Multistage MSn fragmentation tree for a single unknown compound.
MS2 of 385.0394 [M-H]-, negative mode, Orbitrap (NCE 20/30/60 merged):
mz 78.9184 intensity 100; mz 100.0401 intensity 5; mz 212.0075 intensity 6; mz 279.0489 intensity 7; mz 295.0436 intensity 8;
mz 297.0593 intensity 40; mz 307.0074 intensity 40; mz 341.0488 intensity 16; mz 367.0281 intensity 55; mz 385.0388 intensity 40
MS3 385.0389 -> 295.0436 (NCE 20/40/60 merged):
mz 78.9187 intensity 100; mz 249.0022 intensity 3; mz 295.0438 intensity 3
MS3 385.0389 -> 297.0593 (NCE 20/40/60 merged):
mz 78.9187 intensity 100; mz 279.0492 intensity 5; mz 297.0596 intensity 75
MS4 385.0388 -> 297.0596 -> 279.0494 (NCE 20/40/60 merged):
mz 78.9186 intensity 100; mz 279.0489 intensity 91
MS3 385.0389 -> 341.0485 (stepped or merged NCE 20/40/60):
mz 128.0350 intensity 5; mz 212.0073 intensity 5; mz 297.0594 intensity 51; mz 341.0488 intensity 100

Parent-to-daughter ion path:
C15H18BrN2O5- -(C2H2O4)-> C13H16BrN2O-
C15H18BrN2O5- -(C2O4)-> C13H18BrN2O- -(H2O)-> C13H16BrN2-
C15H18BrN2O5- -(CO2)-> C14H18BrN2O3-
{"formula": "C15H19BrN2O5", "class": "Carboxylic acids and derivatives / Amino acids, peptides, and analogues", "smiles": "c1(C)c(Br)c(C)cc(C)c1NC(=O)CN(CC(=O)O)CC(=O)O", "name": "Mebrofenin"}
